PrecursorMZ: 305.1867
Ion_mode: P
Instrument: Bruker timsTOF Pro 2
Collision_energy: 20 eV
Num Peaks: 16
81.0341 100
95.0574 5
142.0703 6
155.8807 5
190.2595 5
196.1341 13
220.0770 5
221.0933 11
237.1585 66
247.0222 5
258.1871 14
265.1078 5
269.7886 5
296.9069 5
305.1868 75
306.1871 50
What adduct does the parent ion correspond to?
[M+H]+
Molecular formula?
C17H24N2O3
Fragment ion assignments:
237.1585 C13H21N2O2+; 221.0933 C11H13N2O3+; 196.1341 C11H18NO2+; 81.0341 C5H5O+
Structure, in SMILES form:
CC1(C)CN(C(=O)C2CC(=O)N(Cc3ccco3)C2)C1(C)C
Compound:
1-[(furan-2-yl)methyl]-4-(2,2,3,3-tetramethylazetidine-1-carbonyl)pyrrolidin-2-one
